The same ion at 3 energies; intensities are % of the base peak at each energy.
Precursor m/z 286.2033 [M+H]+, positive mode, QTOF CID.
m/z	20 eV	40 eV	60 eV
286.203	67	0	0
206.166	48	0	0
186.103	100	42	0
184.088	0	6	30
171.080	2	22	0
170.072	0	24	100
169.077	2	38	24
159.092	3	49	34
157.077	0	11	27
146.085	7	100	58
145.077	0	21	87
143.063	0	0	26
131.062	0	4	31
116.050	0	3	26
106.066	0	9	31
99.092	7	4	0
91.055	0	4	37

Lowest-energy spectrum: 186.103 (C11H12N3+) on top. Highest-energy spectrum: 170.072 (C10H8N3+) on top.
Q: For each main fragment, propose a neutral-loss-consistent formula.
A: 206.166 C12H20N3+, 186.103 C11H12N3+, 184.088 C11H10N3+, 171.080 C10H9N3+, 170.072 C10H8N3+, 169.077 C11H9N2+, 159.092 C10H11N2+, 157.077 C10H9N2+
Q: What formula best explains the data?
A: C16H23N5
Q: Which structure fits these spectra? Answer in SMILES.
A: CN1CCN(Cc2cccc(NCc3cc[nH]n3)c2)CC1
